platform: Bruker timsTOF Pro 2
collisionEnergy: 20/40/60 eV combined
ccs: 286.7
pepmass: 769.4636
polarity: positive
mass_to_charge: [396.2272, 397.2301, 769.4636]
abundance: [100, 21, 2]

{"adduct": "[2M+Na]+", "formula": "C21H31N3O3"}
